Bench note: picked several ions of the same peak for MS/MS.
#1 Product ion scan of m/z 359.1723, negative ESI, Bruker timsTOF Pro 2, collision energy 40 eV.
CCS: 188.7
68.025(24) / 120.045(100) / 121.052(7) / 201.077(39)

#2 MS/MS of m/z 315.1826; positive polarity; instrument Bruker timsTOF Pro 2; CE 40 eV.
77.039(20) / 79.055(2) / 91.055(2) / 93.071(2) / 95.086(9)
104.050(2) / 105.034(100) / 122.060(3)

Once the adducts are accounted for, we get 314.1741 from 359.1723 as [M+HCOO]-; 314.1753 from 315.1826 as [M+H]+.
formula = C17H22N4O2
fragments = from the [M+H]+ precursor, 122.060 C7H8NO+, 105.034 C7H5O+, 95.086 C7H11+, 77.039 C6H5+
smiles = O=C(NCc1cn(C2CCCCCC2O)nn1)c1ccccc1
